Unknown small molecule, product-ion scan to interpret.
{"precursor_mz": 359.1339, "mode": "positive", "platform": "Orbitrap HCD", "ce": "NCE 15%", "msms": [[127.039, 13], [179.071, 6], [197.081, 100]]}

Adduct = [M+H]+
Formula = C16H22O9
Smiles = C=CC1C(OC2OC(CO)C(O)C(O)C2O)OC=C2C(=O)OCCC21
Name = Sweroside
Reported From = Swertia japonica, Lonicera japonica and 74 more
